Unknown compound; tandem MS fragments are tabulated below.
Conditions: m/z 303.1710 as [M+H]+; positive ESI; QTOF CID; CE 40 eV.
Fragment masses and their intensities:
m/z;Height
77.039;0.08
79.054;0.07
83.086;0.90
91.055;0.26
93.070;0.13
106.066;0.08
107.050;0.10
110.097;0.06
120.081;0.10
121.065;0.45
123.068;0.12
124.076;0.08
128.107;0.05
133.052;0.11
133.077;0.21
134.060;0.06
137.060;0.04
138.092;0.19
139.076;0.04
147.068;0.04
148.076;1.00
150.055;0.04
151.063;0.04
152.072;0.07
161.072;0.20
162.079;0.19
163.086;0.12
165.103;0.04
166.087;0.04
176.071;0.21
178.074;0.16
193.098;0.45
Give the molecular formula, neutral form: C17H22N2O3. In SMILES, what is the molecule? COc1cc(C)ccc1OCc1noc(C2CCCCC2)n1.
